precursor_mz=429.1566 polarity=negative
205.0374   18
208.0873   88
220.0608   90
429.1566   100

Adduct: [M-H]-
Formula: C24H22N4O4
Precursor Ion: C24H21N4O4-
Fragments: 220.0608 C11H10NO4-; 208.0873 C13H10N3-
Smiles: COc1ccc(C(=O)NCC(=O)Nc2ccc(-n3cnc4ccccc43)cc2)cc1OC
Instrument: Orbitrap ID-X
Collision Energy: NCE 20%
